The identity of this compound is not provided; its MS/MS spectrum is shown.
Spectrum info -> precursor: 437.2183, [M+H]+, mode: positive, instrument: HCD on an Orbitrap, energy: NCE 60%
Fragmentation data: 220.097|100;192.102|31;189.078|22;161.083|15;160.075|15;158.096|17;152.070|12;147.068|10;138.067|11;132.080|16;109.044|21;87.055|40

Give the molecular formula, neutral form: C24H28N4O4
2D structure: COc1ccc(N2CC(NC(=O)NCCn3c(C)cc4ccccc43)CC2=O)cc1OC
